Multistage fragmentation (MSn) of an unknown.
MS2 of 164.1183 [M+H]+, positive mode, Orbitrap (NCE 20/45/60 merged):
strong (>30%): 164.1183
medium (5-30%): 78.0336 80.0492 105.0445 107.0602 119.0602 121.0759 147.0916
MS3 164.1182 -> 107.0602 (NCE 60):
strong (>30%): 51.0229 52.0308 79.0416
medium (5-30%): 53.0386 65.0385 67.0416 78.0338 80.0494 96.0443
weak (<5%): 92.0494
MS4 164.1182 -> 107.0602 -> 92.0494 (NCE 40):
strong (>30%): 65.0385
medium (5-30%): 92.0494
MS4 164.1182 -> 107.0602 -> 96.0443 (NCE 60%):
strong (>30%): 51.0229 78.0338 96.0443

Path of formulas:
C9H14N3+ -(C3H7N)-> C6H7N2+ -(HN)-> C6H6N+
Proposed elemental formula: C9H13N3. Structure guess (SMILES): c1ccc(N2CCC(N)C2)cn1. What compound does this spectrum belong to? 1-(pyridin-3-yl)pyrrolidin-3-amine.
